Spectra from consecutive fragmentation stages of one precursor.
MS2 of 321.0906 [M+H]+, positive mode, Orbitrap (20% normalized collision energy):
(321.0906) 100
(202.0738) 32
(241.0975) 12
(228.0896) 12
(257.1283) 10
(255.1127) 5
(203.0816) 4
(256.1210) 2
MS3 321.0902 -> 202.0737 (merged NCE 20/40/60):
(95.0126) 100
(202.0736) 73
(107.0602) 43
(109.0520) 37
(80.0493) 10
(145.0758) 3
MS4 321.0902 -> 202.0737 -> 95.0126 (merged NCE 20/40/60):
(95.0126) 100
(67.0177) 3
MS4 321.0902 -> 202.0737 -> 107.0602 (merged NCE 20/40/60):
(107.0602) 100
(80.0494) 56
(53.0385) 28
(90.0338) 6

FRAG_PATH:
C15H17N2O4S+ -(C4H7O2S)-> C11H10N2O2+ -(C6H7N2)-> C5H3O2+
C15H17N2O4S+ -(C4H7O2S)-> C11H10N2O2+ -(C5H3O2)-> C6H7N2+
1. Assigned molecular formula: C15H16N2O4S
2. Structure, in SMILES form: O=C(Nc1ccc(N2CCCCS2(=O)=O)cc1)c1ccco1
